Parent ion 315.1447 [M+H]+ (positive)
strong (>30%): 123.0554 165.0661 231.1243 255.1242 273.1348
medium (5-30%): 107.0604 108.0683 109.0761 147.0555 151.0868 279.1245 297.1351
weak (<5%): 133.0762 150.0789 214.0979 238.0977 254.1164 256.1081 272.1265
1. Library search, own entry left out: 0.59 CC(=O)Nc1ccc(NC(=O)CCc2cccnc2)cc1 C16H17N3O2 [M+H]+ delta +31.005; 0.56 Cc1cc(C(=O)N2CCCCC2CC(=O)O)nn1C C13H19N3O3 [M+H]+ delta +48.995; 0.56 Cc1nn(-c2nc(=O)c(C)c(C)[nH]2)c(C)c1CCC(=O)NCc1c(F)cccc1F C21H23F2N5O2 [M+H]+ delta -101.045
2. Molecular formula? C16H18N4O3
3. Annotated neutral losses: C2H2O (ketene) to 273.1348
4. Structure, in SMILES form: CC(=O)Nc1ccc(Oc2ccc(NC(C)=O)c(N)c2)cc1N
5. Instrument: Orbitrap ID-X
6. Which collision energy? NCE 30
